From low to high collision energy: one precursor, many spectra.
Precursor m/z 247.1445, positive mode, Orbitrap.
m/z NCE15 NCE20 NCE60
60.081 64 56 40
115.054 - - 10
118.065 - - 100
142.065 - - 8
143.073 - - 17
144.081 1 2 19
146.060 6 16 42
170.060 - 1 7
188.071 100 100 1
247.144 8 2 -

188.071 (C11H10NO2+) rules the low-energy spectrum, and 118.065 (C8H8N+) rules the high-energy one.
How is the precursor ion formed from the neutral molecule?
[M]+
What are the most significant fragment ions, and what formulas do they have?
188.071 C11H10NO2+; 144.081 C10H10N+; 143.073 C10H9N+; 118.065 C8H8N+; 60.081 C3H10N+
What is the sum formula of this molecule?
C14H19N2O2+
Which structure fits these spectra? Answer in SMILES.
C[N+](C)(C)C(Cc1c[nH]c2ccccc12)C(=O)O
Which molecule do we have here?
Hypaphorine
Literature-reported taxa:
Erythrina suberosa, Pisolithus tinctorius, among others
